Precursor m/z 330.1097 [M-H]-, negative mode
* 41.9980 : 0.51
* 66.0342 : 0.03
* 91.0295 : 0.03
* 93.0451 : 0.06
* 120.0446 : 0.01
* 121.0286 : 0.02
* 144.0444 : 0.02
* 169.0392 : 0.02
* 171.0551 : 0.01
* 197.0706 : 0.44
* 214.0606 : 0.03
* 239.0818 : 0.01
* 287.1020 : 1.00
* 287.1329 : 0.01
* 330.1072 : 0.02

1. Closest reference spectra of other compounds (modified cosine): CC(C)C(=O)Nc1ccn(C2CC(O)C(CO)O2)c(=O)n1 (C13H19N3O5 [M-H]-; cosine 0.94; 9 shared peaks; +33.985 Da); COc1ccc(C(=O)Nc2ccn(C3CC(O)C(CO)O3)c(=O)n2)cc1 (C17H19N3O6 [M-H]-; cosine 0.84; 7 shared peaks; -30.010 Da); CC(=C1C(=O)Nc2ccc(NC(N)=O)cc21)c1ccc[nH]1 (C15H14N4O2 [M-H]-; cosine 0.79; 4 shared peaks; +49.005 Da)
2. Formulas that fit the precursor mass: C16H17N3O5 (+0.5 ppm), C16H23ClFNOS (-1.0 ppm), C17H13N7O (-3.6 ppm); 27 CHNOPSFCl formulas within 5 ppm
3. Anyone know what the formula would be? C16H17N3O5
4. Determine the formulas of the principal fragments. 41.9980 CNO-
5. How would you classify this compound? Nucleosides, nucleotides, and analogues > Pyrimidine nucleosides > Pyrimidine 2-deoxyribonucleosides
6. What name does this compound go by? N4-Benzoyl-2'-deoxycytidine
7. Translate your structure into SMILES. O=C(Nc1ccn(C2CC(O)C(CO)O2)c(=O)n1)c1ccccc1
8. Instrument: Orbitrap ID-X
9. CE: NCE 30
